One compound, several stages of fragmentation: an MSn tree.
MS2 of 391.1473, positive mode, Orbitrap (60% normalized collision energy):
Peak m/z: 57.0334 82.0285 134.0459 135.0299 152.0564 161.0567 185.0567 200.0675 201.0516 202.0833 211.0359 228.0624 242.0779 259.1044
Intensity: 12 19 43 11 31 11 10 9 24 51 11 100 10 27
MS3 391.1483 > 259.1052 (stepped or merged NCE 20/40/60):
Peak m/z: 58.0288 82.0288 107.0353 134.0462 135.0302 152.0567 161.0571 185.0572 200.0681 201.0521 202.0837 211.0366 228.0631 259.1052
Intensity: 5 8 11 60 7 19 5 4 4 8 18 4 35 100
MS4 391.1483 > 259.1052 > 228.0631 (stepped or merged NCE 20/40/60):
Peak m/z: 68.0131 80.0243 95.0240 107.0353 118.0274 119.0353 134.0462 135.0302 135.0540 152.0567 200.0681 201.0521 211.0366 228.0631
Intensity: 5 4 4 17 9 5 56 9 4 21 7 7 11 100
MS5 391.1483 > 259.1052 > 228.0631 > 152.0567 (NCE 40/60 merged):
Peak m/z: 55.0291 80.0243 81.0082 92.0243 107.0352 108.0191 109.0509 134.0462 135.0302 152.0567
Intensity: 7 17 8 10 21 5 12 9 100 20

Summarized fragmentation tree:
C15H19N8O5+ -(C5H8O4)-> C10H11N8O+ -(CH5N)-> C9H6N7O+
Ionization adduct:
[M+H]+
From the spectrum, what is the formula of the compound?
C15H18N8O5
Proposed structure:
CNC(=O)c1cnn(-c2nc(N)c3ncn(C4OC(CO)C(O)C4O)c3n2)c1
Which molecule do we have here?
Regadenoson
